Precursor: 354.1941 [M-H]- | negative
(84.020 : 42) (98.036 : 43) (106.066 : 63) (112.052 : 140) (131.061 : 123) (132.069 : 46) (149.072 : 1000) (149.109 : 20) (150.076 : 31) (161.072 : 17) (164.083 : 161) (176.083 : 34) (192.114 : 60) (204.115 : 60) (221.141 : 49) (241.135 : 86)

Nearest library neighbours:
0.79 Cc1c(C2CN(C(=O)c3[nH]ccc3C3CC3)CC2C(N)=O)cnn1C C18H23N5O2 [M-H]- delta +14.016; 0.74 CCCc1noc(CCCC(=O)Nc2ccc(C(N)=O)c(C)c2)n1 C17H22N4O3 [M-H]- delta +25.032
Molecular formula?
C19H25N5O2
Groups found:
amide; pyrrolidine
Connectivity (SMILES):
CCn1c(C2C(C3CC3)CCN2C(=O)c2[nH]ccc2C2CC2)n[nH]c1=O
Instrument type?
Bruker timsTOF Pro 2
Energy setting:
40 eV
Collision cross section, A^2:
185.8
